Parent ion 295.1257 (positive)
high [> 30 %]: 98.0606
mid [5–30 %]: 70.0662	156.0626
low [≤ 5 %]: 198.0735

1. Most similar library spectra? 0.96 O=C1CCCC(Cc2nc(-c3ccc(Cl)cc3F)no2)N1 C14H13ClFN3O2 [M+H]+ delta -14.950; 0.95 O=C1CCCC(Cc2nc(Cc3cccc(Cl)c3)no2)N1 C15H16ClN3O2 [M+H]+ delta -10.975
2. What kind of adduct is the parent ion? [M+H]+
3. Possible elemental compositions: C15H16F2N2O2 (+1.5 ppm), C10H19F5N2S (-1.7 ppm), C13H21F2O3P (-4.1 ppm), C18H15FN2O (+5.4 ppm); 31 CHNOPSFCl formulas within 10 ppm
4. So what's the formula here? C15H16F2N2O2
5. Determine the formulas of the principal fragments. 156.0626 C8H8F2N+; 98.0606 C5H8NO+; 70.0662 C4H8N+
6. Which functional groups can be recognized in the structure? amide; lactam; benzene ring; aryl fluoride
7. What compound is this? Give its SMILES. C(=O)(CC1CCCC(=O)N1)N1CCc2c(F)cc(F)cc21
8. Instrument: Bruker timsTOF Pro 2
9. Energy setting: 40 eV
10. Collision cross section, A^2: 170.6
